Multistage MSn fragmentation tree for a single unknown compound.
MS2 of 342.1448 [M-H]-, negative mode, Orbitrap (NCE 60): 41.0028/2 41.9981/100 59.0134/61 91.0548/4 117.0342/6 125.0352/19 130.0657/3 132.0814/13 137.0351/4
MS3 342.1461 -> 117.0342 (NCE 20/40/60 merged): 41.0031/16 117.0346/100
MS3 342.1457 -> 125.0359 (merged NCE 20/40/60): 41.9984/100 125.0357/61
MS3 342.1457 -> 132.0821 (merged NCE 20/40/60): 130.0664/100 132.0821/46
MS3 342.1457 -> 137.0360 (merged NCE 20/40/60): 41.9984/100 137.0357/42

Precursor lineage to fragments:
C18H20N3O4- -(C10H15N3O3)-> C8H5O-
C18H20N3O4- -(C13H15NO2)-> C5H5N2O2-
C18H20N3O4- -(C9H10N2O4)-> C9H10N-
C18H20N3O4- -(C12H15NO2)-> C6H5N2O2-
Question: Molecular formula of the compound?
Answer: C18H21N3O4
Question: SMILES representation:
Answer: Cc1[nH]c(=O)[nH]c(=O)c1CCC(=O)N1CCOCC1c1ccccc1
